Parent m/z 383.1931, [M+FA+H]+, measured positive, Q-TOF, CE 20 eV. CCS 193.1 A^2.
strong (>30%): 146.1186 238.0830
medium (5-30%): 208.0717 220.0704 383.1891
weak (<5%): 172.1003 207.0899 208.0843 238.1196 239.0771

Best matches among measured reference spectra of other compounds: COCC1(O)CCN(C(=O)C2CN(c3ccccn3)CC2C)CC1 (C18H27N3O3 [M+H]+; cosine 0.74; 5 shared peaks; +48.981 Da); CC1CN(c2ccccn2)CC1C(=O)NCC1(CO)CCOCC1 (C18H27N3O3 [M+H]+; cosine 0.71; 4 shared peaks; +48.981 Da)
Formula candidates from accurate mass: C16H24N4O4 (+1.8 ppm), C14H29FN4S2 (-4.2 ppm), C13H28N4O4S (-8.3 ppm), C11H22F2N8O2 (-9.0 ppm); 29 CHNOPSFCl formulas within 10 ppm
Anyone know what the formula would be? C16H24N4O4
Major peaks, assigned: 238.0830 C10H12N3O4+; 220.0704 C10H10N3O3+; 208.0717 C9H10N3O3+; 146.1186 C7H16NO2+
SMILES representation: CC1(C)CN(C(=O)NCc2ncc3c(n2)CCOC3)CC(CO)O1
Title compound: 6-(hydroxymethyl)-2,2-dimethyl-N-({5H,7H,8H-pyrano[4,3-d]pyrimidin-2-yl}methyl)morpholine-4-carboxamide
